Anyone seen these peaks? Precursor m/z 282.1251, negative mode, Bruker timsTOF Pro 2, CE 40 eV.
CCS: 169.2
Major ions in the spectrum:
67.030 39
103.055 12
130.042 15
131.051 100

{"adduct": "[M-H]-", "formula": "C16H17N3O2", "fragments": "131.051 C9H7O-; 103.055 C8H7-; 67.030 C3H3N2-", "smiles": "CC(Cn1cccn1)NC(=O)C1=Cc2ccccc2OC1"}
